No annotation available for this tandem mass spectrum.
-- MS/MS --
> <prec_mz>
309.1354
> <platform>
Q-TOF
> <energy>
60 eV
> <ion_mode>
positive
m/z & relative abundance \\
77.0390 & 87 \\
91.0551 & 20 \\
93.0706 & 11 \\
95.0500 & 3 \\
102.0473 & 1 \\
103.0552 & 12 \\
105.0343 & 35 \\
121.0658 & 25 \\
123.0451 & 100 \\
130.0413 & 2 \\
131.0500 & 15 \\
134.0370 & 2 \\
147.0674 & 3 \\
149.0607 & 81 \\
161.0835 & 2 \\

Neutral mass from [M+H]+: 309.1354 - 1.0073 = 308.1281 Da.
Taking C17H16N4O2 from the 36 candidates at 10 ppm (+2.6 ppm error, RDBE 12).
Product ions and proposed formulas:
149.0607 C9H9O2+, loss of C8H8N4
131.0500 C9H7O+, loss of C8H10N4O
123.0451 C7H7O2+, loss of C10H10N4
121.0658 C8H9O+, loss of C9H8N4O
105.0343 C7H5O+, loss of C10H12N4O
103.0552 C8H7+, loss of C9H10N4O2
93.0706 C7H9+, loss of C10H8N4O2
91.0551 C7H7+, loss of C10H10N4O2; benzyl/tropylium
77.0390 C6H5+, loss of C11H12N4O2; phenyl
Pretty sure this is CN(Cc1ccc2c(c1)OCCO2)c1ccc2nccnc2n1 - formula checks out as C17H16N4O2.
